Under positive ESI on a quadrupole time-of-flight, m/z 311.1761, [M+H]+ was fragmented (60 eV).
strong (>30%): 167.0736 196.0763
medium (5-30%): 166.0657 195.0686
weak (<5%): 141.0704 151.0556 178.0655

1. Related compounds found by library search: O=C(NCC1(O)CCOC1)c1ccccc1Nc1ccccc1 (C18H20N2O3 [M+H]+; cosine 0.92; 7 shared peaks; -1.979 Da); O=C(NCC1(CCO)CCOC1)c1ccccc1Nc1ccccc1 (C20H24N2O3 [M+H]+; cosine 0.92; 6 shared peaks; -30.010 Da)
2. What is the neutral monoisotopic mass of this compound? 310.1681
3. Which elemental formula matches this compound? C19H22N2O2
4. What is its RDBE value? 10
5. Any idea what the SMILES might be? c1ccc(Nc2ccccc2C(=O)NCCC2CCCO2)cc1
